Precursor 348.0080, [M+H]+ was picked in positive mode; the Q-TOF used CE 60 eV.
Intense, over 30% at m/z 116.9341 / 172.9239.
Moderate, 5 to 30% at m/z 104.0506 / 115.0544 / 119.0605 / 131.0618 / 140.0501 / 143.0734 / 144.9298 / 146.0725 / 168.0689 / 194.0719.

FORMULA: C13H10BrN5O2
NAME: 5-bromo-N-[2-methyl-5-(1H-1,2,3,4-tetrazol-1-yl)phenyl]furan-2-carboxamide
SMILES: Cc1ccc(-n2cnnn2)cc1NC(=O)c1ccc(Br)o1
